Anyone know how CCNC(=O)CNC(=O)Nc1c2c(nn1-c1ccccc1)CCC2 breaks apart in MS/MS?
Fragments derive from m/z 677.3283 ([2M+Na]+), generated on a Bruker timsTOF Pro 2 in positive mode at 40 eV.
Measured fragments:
strong (>30%): 350.1599
medium (5-30%): 151.0494 222.1015
weak (<5%): 125.0698 152.0467 222.0965
